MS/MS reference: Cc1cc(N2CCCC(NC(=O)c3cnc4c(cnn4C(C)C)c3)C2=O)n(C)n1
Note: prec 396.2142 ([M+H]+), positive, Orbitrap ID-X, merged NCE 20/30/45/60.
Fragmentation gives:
70.0650 : 5 <C4H8N+>,
82.0524 : 4 <C4H6N2+>,
96.0683 : 3 <C5H8N2+>,
112.0869 : 3 <C5H10N3+>,
122.0711 : 9 <C6H8N3+>,
123.0789 : 16 <C6H9N3+>,
124.0868 : 9 <C6H10N3+>,
136.0504 : 5 <C6H6N3O+>,
146.0347 : 82 <C7H4N3O+>,
150.1024 : 10 <C8H12N3+>,
151.1102 : 24 <C8H13N3+>,
164.1181 : 100 <C9H14N3+>,
166.1338 : 34 <C9H16N3+>,
182.1288 : 11 <C9H16N3O+>,
188.0818 : 83 <C10H10N3O+>,
193.0719 : 10 <C8H9N4O2+>,
199.0975 : 3 <C11H11N4+>,
211.0823 : 4,
221.0670 : 7,
396.2144 : 38 <C20H26N7O2+>
